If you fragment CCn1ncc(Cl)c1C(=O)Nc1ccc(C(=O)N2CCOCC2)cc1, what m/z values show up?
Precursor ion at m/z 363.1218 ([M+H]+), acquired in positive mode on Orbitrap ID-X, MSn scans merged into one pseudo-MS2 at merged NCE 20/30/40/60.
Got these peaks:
**big peaks (30-100%)** 121.028 / 128.985 / 157.016 / 276.053 / 363.121
**mid-size peaks (5-30%)** 65.039 / 72.984 / 73.979 / 146.996
**small peaks (0-5%)** 46.968 / 66.010 / 70.029
